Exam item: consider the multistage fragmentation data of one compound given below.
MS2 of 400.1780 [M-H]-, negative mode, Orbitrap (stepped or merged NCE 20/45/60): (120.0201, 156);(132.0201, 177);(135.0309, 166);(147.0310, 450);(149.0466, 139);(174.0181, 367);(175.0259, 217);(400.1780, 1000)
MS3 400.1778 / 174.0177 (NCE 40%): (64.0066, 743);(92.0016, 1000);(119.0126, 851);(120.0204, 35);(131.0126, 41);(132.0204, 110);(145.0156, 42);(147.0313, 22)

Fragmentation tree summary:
C23H22N5O2-, minus C16H20N gives C7H2N4O2-
{"formula": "C23H23N5O2", "smiles": "O=C(Cn1ncc2c(=O)[nH]cnc21)NC(CCCc1ccccc1)c1ccccc1"}
